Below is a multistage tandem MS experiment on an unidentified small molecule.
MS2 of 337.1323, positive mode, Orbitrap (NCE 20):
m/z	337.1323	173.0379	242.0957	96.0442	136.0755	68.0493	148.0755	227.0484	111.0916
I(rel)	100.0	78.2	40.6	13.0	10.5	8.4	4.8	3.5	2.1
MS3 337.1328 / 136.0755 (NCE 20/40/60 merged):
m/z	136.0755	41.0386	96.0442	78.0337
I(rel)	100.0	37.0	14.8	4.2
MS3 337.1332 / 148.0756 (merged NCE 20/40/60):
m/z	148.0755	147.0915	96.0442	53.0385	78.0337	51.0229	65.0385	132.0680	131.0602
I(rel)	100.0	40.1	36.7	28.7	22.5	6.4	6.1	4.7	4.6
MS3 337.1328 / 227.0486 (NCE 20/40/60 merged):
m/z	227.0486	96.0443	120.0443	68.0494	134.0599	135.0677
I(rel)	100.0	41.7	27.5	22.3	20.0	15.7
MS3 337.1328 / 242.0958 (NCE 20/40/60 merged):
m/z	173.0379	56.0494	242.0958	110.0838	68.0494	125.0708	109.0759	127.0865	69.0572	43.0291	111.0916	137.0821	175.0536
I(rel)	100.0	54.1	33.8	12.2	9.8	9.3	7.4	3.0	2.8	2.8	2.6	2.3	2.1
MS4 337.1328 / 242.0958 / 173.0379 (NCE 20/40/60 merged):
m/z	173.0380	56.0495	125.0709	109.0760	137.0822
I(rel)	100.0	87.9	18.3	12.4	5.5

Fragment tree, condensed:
C15H21N4O3S+, minus C7H11N3O2S gives C8H10NO+
C15H21N4O3S+, minus C6H11N3O2S gives C9H10NO+
C15H21N4O3S+, minus C6H10N2 gives C9H11N2O3S+
C15H21N4O3S+, minus C5H5NO gives C10H16N3O2S+, minus C4H7N gives C6H9N2O2S+
Adduct	[M+H]+
Formula	C15H20N4O3S
Smiles	C1CC(Oc2ccccn2)CN1S(=O)(=O)c1c(C)nn(C)c1C
